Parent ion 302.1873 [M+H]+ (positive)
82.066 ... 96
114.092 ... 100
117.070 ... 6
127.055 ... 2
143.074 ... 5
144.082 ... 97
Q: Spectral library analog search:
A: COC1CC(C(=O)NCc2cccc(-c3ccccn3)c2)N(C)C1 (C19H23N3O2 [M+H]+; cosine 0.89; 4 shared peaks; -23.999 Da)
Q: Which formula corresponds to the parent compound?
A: C17H23N3O2
Q: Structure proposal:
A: COC1CC(C(=O)NCCc2cc3ccccc3[nH]2)N(C)C1
Q: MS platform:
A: Bruker timsTOF Pro 2
Q: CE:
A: 40 eV
